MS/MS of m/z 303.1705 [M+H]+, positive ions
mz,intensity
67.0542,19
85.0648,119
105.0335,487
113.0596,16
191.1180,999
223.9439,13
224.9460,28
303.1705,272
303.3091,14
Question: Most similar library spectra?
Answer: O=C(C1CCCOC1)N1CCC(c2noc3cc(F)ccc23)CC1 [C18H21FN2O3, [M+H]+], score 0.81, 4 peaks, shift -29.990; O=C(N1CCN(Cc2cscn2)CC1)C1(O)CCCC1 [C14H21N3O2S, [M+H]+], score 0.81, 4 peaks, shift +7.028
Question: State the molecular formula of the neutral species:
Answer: C17H22N2O3
Question: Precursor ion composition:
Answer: C17H23N2O3+
Question: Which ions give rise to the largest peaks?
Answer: 191.1180 C11H15N2O+, 105.0335 C7H5O+, 85.0648 C5H9O+
Question: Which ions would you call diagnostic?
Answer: 105.0335 = benzoyl
Question: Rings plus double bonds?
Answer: 8
Question: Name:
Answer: 1-benzoyl-4-(oxane-4-carbonyl)piperazine
Question: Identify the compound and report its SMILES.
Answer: O=C(c1ccccc1)N1CCN(C(=O)C2CCOCC2)CC1
Question: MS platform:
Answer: Orbitrap ID-X
Question: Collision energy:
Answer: NCE 20
